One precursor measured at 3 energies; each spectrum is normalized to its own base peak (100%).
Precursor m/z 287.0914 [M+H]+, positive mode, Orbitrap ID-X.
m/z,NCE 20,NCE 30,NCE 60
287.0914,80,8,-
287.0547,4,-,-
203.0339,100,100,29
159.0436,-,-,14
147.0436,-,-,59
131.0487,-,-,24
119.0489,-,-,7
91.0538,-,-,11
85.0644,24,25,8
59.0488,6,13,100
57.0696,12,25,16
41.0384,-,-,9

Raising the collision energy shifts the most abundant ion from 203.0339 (C11H7O4+) to 59.0488 (C3H7O+).
Question: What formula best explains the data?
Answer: C16H14O5
Question: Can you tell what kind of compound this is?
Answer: Coumarins and derivatives
Question: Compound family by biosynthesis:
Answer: Shikimates and Phenylpropanoids / Coumarins
Question: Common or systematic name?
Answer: (+)-Oxypeucedanin
Question: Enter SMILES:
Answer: C1(COc2c3ccoc3cc3oc(=O)ccc23)OC1(C)C
